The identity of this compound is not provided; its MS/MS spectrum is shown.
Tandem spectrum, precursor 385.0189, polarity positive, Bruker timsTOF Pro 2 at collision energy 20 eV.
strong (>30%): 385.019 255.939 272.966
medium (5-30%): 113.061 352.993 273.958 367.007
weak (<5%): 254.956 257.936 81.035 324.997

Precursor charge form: [M+H]+. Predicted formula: C16H14Cl2N2O3S. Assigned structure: COC(=O)C1CC(NC(=O)c2csc(-c3c(Cl)cccc3Cl)n2)C1.
